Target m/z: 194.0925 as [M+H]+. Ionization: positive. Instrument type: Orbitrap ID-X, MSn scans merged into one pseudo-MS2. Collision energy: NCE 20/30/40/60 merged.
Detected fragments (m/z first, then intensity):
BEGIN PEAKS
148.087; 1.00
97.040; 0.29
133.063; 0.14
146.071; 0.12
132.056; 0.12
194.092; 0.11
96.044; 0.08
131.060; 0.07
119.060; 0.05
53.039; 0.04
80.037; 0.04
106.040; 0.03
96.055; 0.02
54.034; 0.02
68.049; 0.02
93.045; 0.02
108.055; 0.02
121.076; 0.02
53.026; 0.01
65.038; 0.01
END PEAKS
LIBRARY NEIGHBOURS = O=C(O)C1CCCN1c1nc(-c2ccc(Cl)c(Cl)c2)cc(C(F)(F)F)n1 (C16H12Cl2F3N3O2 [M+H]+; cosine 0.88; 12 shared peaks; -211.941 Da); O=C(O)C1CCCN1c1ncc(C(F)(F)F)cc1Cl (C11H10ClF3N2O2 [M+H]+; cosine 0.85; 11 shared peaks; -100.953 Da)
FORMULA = C9H11N3O2
SMILES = O=C(O)C1CCCN1c1ncccn1
